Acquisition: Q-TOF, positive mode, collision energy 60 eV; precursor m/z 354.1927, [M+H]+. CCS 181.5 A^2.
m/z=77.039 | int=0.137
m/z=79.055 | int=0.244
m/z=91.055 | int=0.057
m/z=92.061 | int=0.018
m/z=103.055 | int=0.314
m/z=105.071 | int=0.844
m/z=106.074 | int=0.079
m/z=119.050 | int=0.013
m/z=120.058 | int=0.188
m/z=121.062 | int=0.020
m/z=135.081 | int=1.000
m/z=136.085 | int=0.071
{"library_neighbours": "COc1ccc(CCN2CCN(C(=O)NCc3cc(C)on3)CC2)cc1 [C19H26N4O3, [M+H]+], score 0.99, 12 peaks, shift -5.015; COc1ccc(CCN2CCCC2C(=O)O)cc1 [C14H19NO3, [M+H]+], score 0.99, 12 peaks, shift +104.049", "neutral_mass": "353.1852", "candidate_formulas": "C19H23N5O2 (+0.7 ppm), C19H31NOS2 (+2.0 ppm), C13H28ClN5O4 (+6.9 ppm), C17H33Cl2NO2 (-9.7 ppm); 33 CHNOPSFCl formulas within 10 ppm", "formula": "C19H23N5O2", "fragments": "135.081 C9H11O+, 105.071 C8H9+, 103.055 C8H7+, 79.055 C6H7+, 77.039 C6H5+", "diagnostic_ions": "91.055 = benzyl/tropylium; 77.039 = phenyl", "groups": "methoxy; tertiary amine; benzene ring; pyrrolidine", "smiles": "COc1ccc(CCN2CC(OC)CC2c2nnc3cnccn23)cc1"}
